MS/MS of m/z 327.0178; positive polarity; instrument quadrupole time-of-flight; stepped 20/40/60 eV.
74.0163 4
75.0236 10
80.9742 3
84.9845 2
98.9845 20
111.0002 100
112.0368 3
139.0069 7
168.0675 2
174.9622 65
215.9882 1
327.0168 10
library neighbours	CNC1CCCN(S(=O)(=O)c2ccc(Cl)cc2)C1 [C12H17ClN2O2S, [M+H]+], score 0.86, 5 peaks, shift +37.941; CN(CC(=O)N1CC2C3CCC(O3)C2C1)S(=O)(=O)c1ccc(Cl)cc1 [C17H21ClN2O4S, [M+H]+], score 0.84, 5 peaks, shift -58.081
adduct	[M+H]+
formula	C11H10ClF3N2O2S
precursor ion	C11H11ClF3N2O2S+
rdbe	6
smiles	N#CCCN(CC(F)(F)F)S(=O)(=O)c1ccc(Cl)cc1
